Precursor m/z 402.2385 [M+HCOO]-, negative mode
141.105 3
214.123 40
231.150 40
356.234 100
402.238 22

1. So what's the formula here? C21H31N3O2
2. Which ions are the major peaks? 356.234 C21H30N3O2-, 231.150 C14H19N2O-, 214.123 C14H16NO-
3. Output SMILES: O=C(CCNC(=O)NC1CCCCC1)NCC1(c2ccccc2)CCC1
4. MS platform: Bruker timsTOF Pro 2
5. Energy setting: 20 eV
6. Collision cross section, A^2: 200.9
